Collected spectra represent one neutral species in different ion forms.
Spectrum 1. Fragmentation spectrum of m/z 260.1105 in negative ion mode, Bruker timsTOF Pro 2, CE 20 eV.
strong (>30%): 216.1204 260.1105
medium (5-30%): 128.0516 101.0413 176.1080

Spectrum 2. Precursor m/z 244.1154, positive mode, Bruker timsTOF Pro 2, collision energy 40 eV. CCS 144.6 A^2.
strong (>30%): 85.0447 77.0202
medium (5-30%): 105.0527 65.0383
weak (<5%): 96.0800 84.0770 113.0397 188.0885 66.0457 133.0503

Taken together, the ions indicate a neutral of 261.1178 from 260.1105 as [M-H]-, 261.1187 from 244.1154 as [M+H-H2O]+.
{"formula": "C12H17F2NO3", "fragments": "from the [M-H]- precursor, 216.1204 C11H16F2NO-, 176.1080 C11H14NO-, 128.0516 C6H7FNO-, 101.0413 C5H6FO-", "smiles": "O=C(O)C1CCCN(C(=O)C2(C(F)F)CCC2)C1"}
